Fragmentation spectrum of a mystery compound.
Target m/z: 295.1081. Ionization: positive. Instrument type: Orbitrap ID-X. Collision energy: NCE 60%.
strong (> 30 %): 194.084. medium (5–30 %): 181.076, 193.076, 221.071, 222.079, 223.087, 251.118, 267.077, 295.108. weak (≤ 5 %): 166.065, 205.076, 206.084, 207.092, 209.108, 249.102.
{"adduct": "[M+H]+", "formula": "C17H14N2O3", "class": "Quinoline carboxylic acids", "smiles": "CCn1cc(C(=O)O)c(=O)c2ccc(-c3ccncc3)cc21", "name": "Rosoxacin"}
